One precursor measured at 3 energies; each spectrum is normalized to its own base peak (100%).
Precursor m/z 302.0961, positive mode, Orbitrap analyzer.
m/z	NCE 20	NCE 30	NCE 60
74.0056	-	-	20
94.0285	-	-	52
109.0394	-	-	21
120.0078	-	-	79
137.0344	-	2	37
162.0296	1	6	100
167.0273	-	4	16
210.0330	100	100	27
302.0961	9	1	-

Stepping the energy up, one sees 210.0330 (C8H8N3O2S+) lose its lead to 162.0296 (C7H4N3O2+).
Ion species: [M+H]+. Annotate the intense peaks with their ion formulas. 210.0330 C8H8N3O2S+; 167.0273 C7H7N2OS+; 162.0296 C7H4N3O2+. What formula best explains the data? C15H15N3O2S. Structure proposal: CSc1nc(=O)c2c([nH]1)NC(=O)CC2c1ccc(C)cc1.
